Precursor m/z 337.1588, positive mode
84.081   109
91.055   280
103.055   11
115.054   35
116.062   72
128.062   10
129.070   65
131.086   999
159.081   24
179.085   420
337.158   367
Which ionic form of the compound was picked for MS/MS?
[M+H]+
Give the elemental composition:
C17H24N2O3S
Note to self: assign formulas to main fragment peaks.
131.086 C10H11+, 91.055 C7H7+, 84.081 C5H10N+
Candidate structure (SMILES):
CS(=O)(=O)NC1CCN(C(=O)C2CCc3ccccc3C2)CC1
Which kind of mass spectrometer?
Bruker timsTOF Pro 2
CE:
stepped 20/40/60 eV
